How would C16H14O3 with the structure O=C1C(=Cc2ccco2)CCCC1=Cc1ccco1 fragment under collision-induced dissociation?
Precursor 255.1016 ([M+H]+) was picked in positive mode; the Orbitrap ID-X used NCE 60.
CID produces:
30-100%: 165.0701, 129.0698, 128.0620, 115.0541, 95.0490, 91.0540, 81.0332, 79.0540.
